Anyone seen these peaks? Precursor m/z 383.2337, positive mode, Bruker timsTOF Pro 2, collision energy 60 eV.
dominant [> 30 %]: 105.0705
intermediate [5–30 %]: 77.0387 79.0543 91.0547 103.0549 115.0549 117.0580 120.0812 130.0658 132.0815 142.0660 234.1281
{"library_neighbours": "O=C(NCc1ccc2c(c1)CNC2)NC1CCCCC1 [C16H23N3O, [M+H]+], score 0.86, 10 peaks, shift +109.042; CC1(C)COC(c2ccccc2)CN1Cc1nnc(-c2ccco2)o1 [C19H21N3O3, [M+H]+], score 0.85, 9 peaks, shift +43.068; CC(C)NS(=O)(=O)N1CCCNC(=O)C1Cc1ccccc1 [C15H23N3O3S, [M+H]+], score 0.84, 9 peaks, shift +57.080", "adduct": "[M+H]+", "neutral_mass": "382.2256", "formula": "C23H30N2O3", "precursor_ion": "C23H31N2O3+", "diagnostic_ions": "91.0547 = benzyl/tropylium; 77.0387 = phenyl", "groups": "amide; methoxy; tertiary amine; benzene ring; morpholine", "name": "2-(5,5-dimethyl-2-phenylmorpholin-4-yl)-N-{[3-(methoxymethyl)phenyl]methyl}acetamide", "smiles": "COCc1cccc(CNC(=O)CN2CC(c3ccccc3)OCC2(C)C)c1"}
